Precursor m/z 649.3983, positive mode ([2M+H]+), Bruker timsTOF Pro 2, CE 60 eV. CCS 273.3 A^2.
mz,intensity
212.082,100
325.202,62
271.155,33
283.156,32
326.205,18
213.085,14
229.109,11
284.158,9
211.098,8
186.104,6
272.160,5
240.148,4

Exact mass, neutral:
324.1950
MolecularFormula:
C19H24N4O
What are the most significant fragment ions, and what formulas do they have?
325.202 C19H25N4O+, 271.155 C15H19N4O+, 212.082 C12H10N3O+
Predicted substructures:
amide; benzene ring
Predicted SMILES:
CC(C)N(C(=O)c1ccc(-c2nc(C3CC3)n[nH]2)cc1)C1CCC1
